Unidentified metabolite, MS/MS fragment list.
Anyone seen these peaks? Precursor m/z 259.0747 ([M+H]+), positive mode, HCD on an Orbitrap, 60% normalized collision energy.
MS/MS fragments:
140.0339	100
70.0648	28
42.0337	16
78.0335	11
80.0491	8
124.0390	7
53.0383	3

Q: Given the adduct [M+H]+, what is the neutral mass? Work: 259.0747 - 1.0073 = 258.0674 Da.
Candidates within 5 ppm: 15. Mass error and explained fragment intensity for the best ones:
C10H14N2O4S 0.0 ppm, 100%
C13H11ClN4 +0.8 ppm, 38%
C8H16F2N2OS2 +0.8 ppm, 85%
C8H8F2N6O2 -1.0 ppm, 42%
C9H12FN4O2P -3.0 ppm, 42%
m/z 124.0390: C6H6NO2+ (C10H14N2O4S); unassigned (C8H16F2N2OS2).
Result: C10H14N2O4S explains the most MS/MS signal at 0.0 ppm, RDBE 5.
Here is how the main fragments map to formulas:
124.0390 C6H6NO2+, loss of C4H9NO2S
80.0491 C5H6N+, loss of C5H9NO4S
78.0335 C5H4N+, loss of C5H11NO4S
70.0648 C4H8N+, loss of C6H7NO4S; pyrrolinium (proline/pyrrolidine immonium)
53.0383 C4H5+, loss of C6H10N2O4S
42.0337 C2H4N+, loss of C8H11NO4S
Cleaved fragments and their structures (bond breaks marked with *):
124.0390 *c1cc(C(=O)O)n(C)c1
80.0491 *c1cc(*)n(C)c1
78.0335 *c1cc(*)n(C)c1
70.0648 *N1CCCC1
The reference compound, C1CCCN1S(=O)(=O)c1cc(C(=O)O)n(C)c1, has the formula C10H14N2O4S.
